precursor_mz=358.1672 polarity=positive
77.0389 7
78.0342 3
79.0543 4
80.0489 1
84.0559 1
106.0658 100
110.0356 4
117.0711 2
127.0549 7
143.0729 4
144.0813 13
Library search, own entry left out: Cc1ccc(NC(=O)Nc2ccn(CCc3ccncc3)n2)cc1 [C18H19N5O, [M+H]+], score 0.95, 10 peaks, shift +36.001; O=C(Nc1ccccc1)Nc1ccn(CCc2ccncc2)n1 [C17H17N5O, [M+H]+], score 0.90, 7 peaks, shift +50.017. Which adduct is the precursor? [M+H]+. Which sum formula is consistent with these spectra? C21H19N5O. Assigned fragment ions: 144.0813 C10H10N+; 127.0549 C10H7+; 106.0658 C7H8N+. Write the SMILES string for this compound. c1(CCn2ccc(NC(=O)Nc3cccc4ccccc34)n2)ccncc1. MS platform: Bruker timsTOF Pro 2. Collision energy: 60 eV. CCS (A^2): 180.2.
